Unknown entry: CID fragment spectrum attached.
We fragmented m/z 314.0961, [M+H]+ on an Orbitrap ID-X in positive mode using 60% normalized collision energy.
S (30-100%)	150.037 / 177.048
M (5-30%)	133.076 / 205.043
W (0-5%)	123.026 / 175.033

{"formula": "C16H15N3O2S", "groups": "amide; phenol; benzene ring; pyridine; thiophene", "smiles": "Cc1cc(C)c2c(N)c(C(=O)Nc3cccc(O)c3)sc2n1"}
